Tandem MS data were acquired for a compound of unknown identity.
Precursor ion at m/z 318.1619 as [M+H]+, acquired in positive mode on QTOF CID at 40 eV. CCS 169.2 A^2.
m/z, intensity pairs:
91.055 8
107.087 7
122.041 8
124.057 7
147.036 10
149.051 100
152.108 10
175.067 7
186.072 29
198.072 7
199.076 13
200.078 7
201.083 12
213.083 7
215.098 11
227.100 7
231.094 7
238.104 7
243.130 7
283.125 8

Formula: C17H20FN3O2
Smiles: c1c(F)ccc(N2CCC(C3OCCC3C(N)=O)CC2)c1C#N
